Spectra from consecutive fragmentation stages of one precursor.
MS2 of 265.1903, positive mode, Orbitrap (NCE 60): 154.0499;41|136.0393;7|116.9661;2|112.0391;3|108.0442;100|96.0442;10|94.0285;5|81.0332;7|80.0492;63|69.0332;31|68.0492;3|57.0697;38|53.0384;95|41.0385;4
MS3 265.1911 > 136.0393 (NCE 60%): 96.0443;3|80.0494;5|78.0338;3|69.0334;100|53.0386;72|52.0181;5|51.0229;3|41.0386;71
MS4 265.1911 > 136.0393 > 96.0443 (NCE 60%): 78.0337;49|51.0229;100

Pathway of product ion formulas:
C15H25N2O2+ -(C8H19N)-> C7H6NO2+ -(C2O)-> C5H6NO+
{"adduct": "[M+H]+", "formula": "C15H24N2O2", "smiles": "CC(C)(C)CC(C)(C)NC(=O)c1ncoc1C1CC1"}
